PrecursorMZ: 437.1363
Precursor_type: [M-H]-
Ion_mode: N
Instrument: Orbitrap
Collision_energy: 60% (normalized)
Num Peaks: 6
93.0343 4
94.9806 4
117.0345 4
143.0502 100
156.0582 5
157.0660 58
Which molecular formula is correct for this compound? C26H21F3O3
Output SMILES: CC#CC(CC(=O)O)c1ccc(OCc2cccc(-c3ccc(C(F)(F)F)cc3)c2)cc1
